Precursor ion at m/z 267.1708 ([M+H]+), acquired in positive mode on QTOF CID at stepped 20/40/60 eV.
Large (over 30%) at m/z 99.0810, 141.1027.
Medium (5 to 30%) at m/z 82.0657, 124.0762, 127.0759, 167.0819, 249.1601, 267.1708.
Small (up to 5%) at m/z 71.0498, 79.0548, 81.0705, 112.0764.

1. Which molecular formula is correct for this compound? C14H22N2O3
2. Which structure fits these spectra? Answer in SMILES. Cc1noc(C)c1CCNC(=O)C1CCCOC1C
